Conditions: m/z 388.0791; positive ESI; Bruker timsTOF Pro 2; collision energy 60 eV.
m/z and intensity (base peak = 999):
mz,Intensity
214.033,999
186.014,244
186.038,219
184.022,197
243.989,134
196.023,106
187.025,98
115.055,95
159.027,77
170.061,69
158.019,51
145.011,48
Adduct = [M+H]+
Candidate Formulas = C18H17N3O3S2 (+1.8 ppm), C10H14Cl2F3N9 (+4.4 ppm), C11H14N7O7P (+6.7 ppm), C23H17NOS2 (-8.6 ppm), C16H16F2NO6P (+9.0 ppm); 170 CHNOPSFCl formulas within 10 ppm
Formula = C18H17N3O3S2
Fragments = 243.989 C12H6NOS2+, 196.023 C12H6NS+
Smiles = O=C(CSc1nc(O)c2c(-c3ccccc3)csc2n1)N1CCOCC1
Name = 2-({4-hydroxy-5-phenylthieno[2,3-d]pyrimidin-2-yl}sulfanyl)-1-(morpholin-4-yl)ethan-1-one
